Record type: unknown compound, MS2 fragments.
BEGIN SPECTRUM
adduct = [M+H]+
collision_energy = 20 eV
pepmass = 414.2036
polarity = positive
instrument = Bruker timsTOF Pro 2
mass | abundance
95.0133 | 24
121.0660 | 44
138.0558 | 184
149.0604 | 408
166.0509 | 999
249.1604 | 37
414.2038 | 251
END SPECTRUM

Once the [M+H]+ adduct is accounted for, M = 414.2036 - 1.0073 = 413.1963 Da.
My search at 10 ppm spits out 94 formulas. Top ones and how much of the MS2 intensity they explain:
C19H28FN3O6 +0.3 ppm, 100%
C20H32NO6P -1.0 ppm, 100%
C22H27N3O5 +3.0 ppm, 100%
Rather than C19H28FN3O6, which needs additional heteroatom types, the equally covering C22H27N3O5 is selected (+3.0 ppm, RDBE 11).
Fragment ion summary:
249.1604 C14H21N2O2+, loss of C8H7NO3
166.0509 C8H8NO3+, loss of C14H20N2O2
149.0604 C9H9O2+, loss of C13H19N3O3
138.0558 C7H8NO2+, loss of C15H20N2O3
121.0660 C8H9O+, loss of C14H19N3O4
Which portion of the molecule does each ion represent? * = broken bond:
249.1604 *NC1CCN(C(=O)c2ccccc2OCC)CC1
166.0509 *C(=O)CN(C)C(=O)c1ccco1
149.0604 *C(=O)c1ccccc1OCC
138.0558 *CN(C)C(=O)c1ccco1
On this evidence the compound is N-[1-(2-ethoxybenzoyl)piperidin-4-yl]-2-[1-(furan-2-yl)-N-methylformamido]acetamide (C22H27N3O5), SMILES CCOc1ccccc1C(=O)N1CCC(NC(=O)CN(C)C(=O)c2ccco2)CC1.
